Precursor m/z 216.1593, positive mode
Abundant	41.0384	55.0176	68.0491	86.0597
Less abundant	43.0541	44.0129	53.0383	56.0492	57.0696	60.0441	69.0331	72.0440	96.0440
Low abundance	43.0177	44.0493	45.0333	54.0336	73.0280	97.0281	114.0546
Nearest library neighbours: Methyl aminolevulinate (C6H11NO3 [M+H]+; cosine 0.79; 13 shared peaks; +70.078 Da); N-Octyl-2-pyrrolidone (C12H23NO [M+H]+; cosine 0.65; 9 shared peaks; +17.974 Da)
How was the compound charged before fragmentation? [M+H]+
Exact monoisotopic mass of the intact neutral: 215.1521
State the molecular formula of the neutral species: C11H21NO3
What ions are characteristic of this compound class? 57.0696 = butyl cation
Predicted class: Amino acids, peptides, and analogues
Proposed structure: CCCCCCOC(=O)CCC(=O)CN
Which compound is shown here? Hexaminolevulinate
Instrument: Orbitrap ID-X
CE: 60% (normalized)
